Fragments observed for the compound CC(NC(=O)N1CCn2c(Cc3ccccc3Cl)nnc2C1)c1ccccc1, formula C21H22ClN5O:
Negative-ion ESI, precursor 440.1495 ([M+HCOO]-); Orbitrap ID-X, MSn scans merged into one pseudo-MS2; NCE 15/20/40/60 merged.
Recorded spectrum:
41.0144 5 CHN2-
44.9978 51
141.0459 3 C9H5N2-
169.0643 3
205.0410 21
211.0987 3 C12H11N4-
237.0304 6
247.0753 100 C12H12ClN4-
394.1440 73 C21H21ClN5O-
